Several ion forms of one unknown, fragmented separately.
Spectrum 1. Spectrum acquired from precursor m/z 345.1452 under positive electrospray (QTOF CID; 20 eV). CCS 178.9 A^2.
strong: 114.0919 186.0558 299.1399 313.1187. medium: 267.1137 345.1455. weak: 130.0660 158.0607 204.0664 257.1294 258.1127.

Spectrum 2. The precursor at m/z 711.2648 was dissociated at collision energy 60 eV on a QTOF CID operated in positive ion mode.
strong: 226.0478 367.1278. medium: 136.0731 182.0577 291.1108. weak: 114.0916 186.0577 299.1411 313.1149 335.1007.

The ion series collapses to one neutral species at 344.1379 from 345.1452 as [M+H]+, 344.1378 from 711.2648 as [2M+Na]+.
1. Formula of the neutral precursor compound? C18H20N2O5
2. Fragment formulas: from the [M+H]+ precursor, 313.1187 C17H17N2O4+, 299.1399 C17H19N2O3+, 267.1137 C16H15N2O2+, 186.0558 C11H8NO2+, 114.0919 C6H12NO+
3. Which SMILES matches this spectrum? c1cccc(-c2oc(C)nc2C(=O)N2CCCC2(COC)C(=O)O)c1
